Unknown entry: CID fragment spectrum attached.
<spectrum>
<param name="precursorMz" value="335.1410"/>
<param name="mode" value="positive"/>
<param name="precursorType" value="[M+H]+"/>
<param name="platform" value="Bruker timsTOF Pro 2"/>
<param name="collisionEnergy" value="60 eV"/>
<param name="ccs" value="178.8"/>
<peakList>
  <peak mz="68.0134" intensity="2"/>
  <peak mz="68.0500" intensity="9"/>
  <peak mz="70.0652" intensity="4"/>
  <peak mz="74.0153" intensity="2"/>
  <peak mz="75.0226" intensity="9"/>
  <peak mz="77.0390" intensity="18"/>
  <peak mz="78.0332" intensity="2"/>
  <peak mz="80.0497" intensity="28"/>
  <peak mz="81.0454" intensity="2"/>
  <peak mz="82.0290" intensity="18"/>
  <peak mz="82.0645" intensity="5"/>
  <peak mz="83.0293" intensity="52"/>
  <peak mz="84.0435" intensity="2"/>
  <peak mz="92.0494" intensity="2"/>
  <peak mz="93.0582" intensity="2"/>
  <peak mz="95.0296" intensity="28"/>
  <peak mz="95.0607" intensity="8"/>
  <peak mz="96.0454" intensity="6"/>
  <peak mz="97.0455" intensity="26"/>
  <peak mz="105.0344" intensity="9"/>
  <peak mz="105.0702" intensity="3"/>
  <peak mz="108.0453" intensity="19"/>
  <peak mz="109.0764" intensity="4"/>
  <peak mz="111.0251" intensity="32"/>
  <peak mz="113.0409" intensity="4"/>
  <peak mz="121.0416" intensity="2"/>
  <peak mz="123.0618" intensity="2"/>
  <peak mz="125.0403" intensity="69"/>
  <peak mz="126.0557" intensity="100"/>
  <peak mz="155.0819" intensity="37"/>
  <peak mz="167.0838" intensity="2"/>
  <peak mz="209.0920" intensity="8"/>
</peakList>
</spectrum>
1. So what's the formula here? C17H19FN2O4
2. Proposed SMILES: CCC(Oc1ccccc1F)C(=O)N1CC(c2cc(CO)on2)C1
